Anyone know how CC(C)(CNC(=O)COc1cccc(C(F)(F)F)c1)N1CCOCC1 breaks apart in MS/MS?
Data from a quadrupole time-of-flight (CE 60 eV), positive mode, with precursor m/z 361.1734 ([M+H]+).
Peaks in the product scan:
# large, >30%
127.036; 145.027
# medium, 5-30%
88.076; 147.042; 173.033; 175.037
# small, <5%
70.065; 72.081; 84.081
CCS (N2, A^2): 178.5
